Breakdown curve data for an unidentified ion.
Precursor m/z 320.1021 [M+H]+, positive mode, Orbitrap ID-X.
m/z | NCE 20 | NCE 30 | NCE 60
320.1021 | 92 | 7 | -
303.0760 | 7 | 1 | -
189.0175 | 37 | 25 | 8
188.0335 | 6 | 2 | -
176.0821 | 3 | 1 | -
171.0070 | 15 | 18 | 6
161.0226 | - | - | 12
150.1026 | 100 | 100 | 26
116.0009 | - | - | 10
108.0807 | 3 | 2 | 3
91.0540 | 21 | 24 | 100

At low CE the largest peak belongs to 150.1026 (C8H12N3+); by high CE, 91.0540 (C7H7+) is largest.
Product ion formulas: 171.0070 C5H4ClN4O+; 150.1026 C8H12N3+; 91.0540 C7H7+
Best-fit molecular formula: C13H14ClN7O
Identity: Benzamil
Any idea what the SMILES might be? c1(N)nc(N)c(C(=O)NC(N)=NCc2ccccc2)nc1Cl
